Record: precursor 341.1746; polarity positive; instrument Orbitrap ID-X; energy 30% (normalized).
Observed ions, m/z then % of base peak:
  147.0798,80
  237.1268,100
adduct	[M+H-H2O]+
formula	C21H26O5
groups	ketone; alcohol; steroid-type tetracycle
smiles	CC12C=CC(=O)C=C1CCC1C2C(=O)CC2(C)C1CCC2(O)C(=O)CO
name	prednisone
